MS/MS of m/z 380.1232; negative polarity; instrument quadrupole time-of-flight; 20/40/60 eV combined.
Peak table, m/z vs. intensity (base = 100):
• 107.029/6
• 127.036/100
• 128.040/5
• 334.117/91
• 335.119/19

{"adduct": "[M+HCOO]-", "precursor_ion": "C18H17F3N3O3-", "formula": "C17H16F3N3O", "rdbe": "10", "smiles": "O=C(Cc1ccc(F)c(F)c1)NC1CCN(c2ncccc2F)C1", "name": "2-(3,4-difluorophenyl)-N-[1-(3-fluoropyridin-2-yl)pyrrolidin-3-yl]acetamide"}
